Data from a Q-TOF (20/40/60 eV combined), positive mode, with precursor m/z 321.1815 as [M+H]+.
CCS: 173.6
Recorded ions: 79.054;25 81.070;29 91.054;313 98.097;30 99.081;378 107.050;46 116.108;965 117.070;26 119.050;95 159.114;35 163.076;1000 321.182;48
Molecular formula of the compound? C17H24N2O4
Which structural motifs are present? urea; benzene ring
Canonical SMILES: C1COC(C(C)NC(=O)NC(C)c2ccc3c(c2)OCCO3)C1
